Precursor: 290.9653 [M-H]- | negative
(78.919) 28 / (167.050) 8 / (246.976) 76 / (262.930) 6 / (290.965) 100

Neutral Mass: 291.9735
Formula: C13H9BrO3
Fragments: 246.976 C12H8BrO-; 167.050 C12H7O-; 78.919 Br-
Diagnostic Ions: 78.919 = bromide
Class: Benzene and substituted derivatives / Biphenyls and derivatives
Smiles: O=C(O)c1cc(-c2ccccc2)cc(Br)c1O
Name: 3-Bromo-5-phenylsalicylic acid
Instrument: Orbitrap ID-X
Collision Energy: NCE 20%
